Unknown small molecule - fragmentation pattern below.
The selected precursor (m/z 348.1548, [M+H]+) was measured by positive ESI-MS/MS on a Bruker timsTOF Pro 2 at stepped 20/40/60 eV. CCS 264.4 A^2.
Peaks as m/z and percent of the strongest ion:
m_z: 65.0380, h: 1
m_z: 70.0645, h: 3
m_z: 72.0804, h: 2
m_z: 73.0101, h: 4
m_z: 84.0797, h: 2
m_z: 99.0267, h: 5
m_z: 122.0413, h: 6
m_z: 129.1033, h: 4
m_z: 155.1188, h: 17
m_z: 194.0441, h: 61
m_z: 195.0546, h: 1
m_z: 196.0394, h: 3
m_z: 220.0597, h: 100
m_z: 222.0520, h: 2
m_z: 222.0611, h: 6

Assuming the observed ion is [M+H]+, M is 348.1548 - 1.0073 = 347.1475 Da.
Of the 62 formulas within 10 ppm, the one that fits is C18H22FN3OS (+2.2 ppm, RDBE 9).
Sub-formulas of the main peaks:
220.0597 C12H11FNS+, loss of C6H12N2O
194.0441 C10H9FNS+, loss of C8H14N2O
155.1188 C8H15N2O+, loss of C10H8FNS
129.1033 C6H13N2O+, loss of C12H10FNS
Q: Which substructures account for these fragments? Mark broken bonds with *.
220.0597 *C(C)c1sc(-c2ccc(F)cc2)nc1C
194.0441 *c1sc(-c2ccc(F)cc2)nc1C
155.1188 *C(C)NCC(=O)N1CCCC1
129.1033 *NCC(=O)N1CCCC1
In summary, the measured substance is Cc1nc(-c2ccc(F)cc2)sc1C(C)NCC(=O)N1CCCC1, of composition C18H22FN3OS.
